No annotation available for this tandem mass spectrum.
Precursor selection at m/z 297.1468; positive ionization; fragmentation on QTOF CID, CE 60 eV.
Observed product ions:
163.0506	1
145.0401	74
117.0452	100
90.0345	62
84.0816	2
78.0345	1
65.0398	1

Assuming [M+H]+, what neutral mass results? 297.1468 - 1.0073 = 296.1395 Da.
Considering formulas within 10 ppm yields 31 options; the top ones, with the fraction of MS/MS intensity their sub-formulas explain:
C12H17FN6O2 -0.6 ppm, 100%
C12H25O6P +2.2 ppm, 73%
C13H21N4O2P -2.3 ppm, 100%
C15H16N6O +3.3 ppm, 100%
C12H20N6OS -8.1 ppm, 100%
Coverage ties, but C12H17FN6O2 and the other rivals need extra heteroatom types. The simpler C15H16N6O is right (+3.3 ppm; RDBE 11).
Which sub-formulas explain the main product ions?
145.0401 C8H5N2O+, loss of C7H12N4
117.0452 C7H5N2+, loss of C8H12N4O
90.0345 C6H4N+, loss of C9H13N5O
Likely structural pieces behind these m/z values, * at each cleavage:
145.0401 *C(=O)c1cn2ccccc2n1
117.0452 *c1cn2ccccc2n1
Formula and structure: C15H16N6O; O=C(c1cn2ccccc2n1)N1CCCCC1c1nc[nH]n1
